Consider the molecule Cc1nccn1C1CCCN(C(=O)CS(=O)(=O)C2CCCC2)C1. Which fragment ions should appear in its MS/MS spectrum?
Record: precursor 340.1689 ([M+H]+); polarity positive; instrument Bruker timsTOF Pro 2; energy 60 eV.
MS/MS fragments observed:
m/z (Th)	Rel. Int.
84.0807	999
82.0650	381
83.0729	372
83.0604	329
126.0912	200
68.0495	187
72.0444	161
110.0602	140
Collision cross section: 177.8
